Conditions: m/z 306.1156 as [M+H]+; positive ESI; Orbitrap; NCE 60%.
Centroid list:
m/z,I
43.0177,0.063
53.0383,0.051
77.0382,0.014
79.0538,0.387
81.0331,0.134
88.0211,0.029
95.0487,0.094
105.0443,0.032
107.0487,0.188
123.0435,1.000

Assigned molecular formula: C16H19NO3S
Assigned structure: Cc1cc(C(=O)N2CCSC(c3ccco3)CC2)c(C)o1
